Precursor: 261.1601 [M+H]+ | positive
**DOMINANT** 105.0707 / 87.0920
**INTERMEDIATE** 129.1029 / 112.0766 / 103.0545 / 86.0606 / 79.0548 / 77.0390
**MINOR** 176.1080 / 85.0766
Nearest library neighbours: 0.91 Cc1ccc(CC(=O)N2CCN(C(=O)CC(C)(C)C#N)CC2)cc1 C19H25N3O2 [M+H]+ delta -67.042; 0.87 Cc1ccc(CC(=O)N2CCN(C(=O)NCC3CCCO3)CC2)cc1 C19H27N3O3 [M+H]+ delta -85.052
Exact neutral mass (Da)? 260.1525
Which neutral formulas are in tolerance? C15H20N2O2 (+1.3 ppm), C10H21ClN6 (+4.6 ppm), C13H25O3P (-5.0 ppm); 8 CHNOPSFCl formulas within 10 ppm
Formula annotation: C15H20N2O2
Assigned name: 1-(4-acetylpiperazin-1-yl)-2-(4-methylphenyl)ethan-1-one
Translate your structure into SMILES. CC(=O)N1CCN(C(=O)Cc2ccc(C)cc2)CC1
MS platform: Bruker timsTOF Pro 2
Energy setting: 40 eV
Collision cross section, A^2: 163.7
